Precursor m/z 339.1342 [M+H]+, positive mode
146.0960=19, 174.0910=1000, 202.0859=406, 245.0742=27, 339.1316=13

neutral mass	338.1267
formula	C19H18N2O4
fragments	202.0859 C12H12NO2+; 174.0910 C11H12NO+
name	N-(2H-1,3-BENZODIOXOL-5-YL)-2-(3,3-DIMETHYL-2-OXO-2,3-DIHYDRO-1H-INDOL-1-YL)ACETAMIDE
smiles	CC1(C)C(=O)N(CC(=O)Nc2ccc3c(c2)OCO3)c2ccccc21
instrument	Orbitrap ID-X
collision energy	NCE 20%
